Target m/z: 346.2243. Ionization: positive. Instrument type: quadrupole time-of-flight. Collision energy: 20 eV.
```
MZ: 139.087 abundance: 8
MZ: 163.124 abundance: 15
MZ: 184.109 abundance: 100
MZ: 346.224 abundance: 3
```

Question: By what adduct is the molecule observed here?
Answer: [M+H]+
Question: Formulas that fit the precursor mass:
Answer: C18H27N5O2 (+1.6 ppm), C16H32N3O3P (-3.2 ppm), C15H28F5N3 (-9.6 ppm), C10H28FN7O5 (+9.9 ppm); 19 CHNOPSFCl formulas within 10 ppm
Question: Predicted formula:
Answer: C18H27N5O2
Question: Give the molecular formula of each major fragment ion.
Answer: 184.109 C8H14N3O2+, 163.124 C10H15N2+, 139.087 C7H11N2O+
Question: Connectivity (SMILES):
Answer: C1CN(CC(N)=O)CCC1NC(=O)N1CCN(c2ccccc2)CC1
